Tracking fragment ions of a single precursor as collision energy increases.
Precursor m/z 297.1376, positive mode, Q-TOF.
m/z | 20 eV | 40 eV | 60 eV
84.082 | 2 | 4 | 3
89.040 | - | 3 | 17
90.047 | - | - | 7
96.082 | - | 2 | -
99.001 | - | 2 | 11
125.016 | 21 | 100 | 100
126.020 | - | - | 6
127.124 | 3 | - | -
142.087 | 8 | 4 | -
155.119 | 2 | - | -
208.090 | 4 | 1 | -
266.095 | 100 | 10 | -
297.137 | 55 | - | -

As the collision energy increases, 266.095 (C14H17ClNO2+) gives way to 125.016 (C7H6Cl+) as the dominant ion.
1. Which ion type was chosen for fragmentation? [M+H]+
2. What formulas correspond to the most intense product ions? 266.095 C14H17ClNO2+, 125.016 C7H6Cl+, 89.040 C7H5+
3. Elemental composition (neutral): C15H21ClN2O2
4. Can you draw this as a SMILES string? CNCC1CCCN1C(=O)COCc1ccccc1Cl
